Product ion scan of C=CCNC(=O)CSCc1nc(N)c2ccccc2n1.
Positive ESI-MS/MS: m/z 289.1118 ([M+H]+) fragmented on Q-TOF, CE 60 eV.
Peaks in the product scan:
	mz[92.050]=0.03
	mz[102.034]=0.14
	mz[119.061]=0.18
	mz[129.045]=1.00 [C8H5N2+]
	mz[131.061]=0.02 [C8H7N2+]
	mz[143.061]=0.04 [C9H7N2+]
	mz[146.072]=0.05 [C8H8N3+]
	mz[159.080]=0.05
	mz[173.018]=0.04 [C9H5N2S+]
	mz[190.044]=0.16 [C9H8N3S+]
Collision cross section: 164.7
